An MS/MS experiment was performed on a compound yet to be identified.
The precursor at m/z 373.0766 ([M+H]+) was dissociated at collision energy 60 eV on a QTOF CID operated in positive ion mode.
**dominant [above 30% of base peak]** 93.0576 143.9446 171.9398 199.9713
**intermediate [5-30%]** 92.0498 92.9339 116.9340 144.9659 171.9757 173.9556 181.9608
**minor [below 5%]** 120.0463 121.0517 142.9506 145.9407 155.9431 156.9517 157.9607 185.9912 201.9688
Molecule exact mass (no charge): 372.0685. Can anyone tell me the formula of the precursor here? C15H22BrN2O4+. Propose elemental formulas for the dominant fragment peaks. 199.9713 C7H7BrNO+; 171.9757 C6H7BrN+; 171.9398 C5H3BrNO+; 143.9446 C4H3BrN+; 93.0576 C6H7N+. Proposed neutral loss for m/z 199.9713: C8H15NO3. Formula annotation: C15H21BrN2O4. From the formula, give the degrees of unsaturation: 6. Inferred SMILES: CCn1cc(Br)cc1C(=O)N(CCC(=O)O)C1CCOCC1.
